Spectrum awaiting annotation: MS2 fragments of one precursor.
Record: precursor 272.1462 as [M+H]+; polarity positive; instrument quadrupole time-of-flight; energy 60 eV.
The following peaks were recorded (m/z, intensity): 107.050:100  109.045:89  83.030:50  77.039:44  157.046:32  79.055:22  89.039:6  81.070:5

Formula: C14H19F2NO2
Smiles: OCC1CCC(NCc2cccc(OC(F)F)c2)C1
Name: [(1R,3S)-3-({[3-(difluoromethoxy)phenyl]methyl}amino)cyclopentyl]methanol
